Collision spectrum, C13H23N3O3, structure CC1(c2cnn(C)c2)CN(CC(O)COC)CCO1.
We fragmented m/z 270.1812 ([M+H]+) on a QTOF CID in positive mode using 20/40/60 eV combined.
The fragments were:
[
- 80.0500 | 4.6
- 94.0656 | 6.7
- 95.0613 | 11.7
- 99.0683 | 8.7
- 100.0759 | 4.1
- 109.0763 | 8.9
- 112.0760 | 6.0
- 114.0918 | 4.3
- 121.0765 | 7.6
- 123.0919 | 19.6
- 132.1023 | 12.4
- 133.0765 | 5.1
- 134.0724 | 4.4
- 135.0819 | 3.8
- 150.1029 | 25.0
- 181.1215 | 8.2
- 188.1285 | 56.2
- 225.1475 | 10.2
- 270.1815 | 100.0
]
CCS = 159.2
